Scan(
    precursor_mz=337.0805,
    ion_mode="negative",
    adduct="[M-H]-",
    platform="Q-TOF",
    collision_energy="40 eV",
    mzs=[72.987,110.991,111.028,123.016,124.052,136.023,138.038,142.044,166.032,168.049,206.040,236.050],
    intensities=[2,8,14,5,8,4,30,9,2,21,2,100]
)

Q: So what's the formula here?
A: C14H18N4O2S2
Q: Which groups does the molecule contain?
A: urea, morpholine, thiophene
Q: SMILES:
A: CCCc1nnc(NC(=O)N2CCOC(c3ccsc3)C2)s1
